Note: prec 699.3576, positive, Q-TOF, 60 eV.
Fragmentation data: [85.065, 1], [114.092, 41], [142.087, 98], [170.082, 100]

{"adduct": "[2M+H]+", "precursor_ion": "C32H47N10O8+", "formula": "C16H23N5O4", "rdbe": "8", "groups": "amide; lactam; alcohol; piperazine; pyrazole", "smiles": "Cn1cc(N2CCN(C(=O)CN3CCCCC(O)C3=O)CC2=O)cn1"}
